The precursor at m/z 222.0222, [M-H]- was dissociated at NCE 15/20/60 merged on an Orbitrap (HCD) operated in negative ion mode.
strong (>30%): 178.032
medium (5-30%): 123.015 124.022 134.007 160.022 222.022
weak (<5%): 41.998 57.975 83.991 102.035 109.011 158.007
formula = C10H9NO3S
smiles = O=C(O)CC1Sc2ccccc2NC1=O
